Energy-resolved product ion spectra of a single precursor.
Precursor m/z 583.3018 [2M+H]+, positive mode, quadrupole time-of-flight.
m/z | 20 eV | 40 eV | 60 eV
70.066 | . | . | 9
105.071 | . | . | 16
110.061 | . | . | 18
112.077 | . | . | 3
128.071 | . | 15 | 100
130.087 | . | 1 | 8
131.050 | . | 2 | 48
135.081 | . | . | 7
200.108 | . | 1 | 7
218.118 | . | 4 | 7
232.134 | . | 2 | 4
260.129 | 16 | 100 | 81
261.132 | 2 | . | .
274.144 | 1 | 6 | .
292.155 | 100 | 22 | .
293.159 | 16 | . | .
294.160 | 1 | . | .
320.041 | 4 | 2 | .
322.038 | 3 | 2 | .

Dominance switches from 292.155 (C16H22NO4+) to 128.071 (C6H10NO2+) across the collision energy range.
MS2 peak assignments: 292.155 C16H22NO4+; 260.129 C15H18NO3+; 131.050 C9H7O+; 128.071 C6H10NO2+; 110.061 C6H8NO+; 105.071 C8H9+
Neutral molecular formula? C16H21NO4
Putative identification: 2-(1-{2-[3-(methoxymethyl)phenyl]acetyl}pyrrolidin-2-yl)acetic acid
Structure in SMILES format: COCc1cccc(CC(=O)N2CCCC2CC(=O)O)c1
